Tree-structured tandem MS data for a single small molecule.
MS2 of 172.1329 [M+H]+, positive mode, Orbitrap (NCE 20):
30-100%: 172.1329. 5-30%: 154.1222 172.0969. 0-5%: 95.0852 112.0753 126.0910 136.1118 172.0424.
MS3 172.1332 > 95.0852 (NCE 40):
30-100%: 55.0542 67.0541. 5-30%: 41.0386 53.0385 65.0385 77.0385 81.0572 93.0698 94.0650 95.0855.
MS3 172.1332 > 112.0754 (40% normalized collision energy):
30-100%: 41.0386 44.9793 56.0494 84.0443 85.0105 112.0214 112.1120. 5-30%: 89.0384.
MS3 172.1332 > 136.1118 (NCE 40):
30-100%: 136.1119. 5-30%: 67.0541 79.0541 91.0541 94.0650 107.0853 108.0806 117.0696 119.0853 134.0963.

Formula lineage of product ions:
C9H18NO2+ -(C2H7NO2)-> C7H11+
C9H18NO2+ -(C3H8O)-> C6H10NO+
C9H18NO2+ -(H4O2)-> C9H14N+
Question: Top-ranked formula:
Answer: C9H17NO2
Question: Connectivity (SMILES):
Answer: CC1CNCCC1CCC(=O)O
